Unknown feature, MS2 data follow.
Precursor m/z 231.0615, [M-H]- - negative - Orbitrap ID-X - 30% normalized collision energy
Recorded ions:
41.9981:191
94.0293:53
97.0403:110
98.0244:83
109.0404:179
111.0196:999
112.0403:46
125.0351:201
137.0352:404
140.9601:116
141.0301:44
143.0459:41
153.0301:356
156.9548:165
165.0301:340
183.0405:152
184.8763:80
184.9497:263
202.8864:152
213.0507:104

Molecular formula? C8H12N2O6. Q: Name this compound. kifunensine. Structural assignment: O=C1NC2C(O)C(O)C(O)C(CO)N2C1=O.
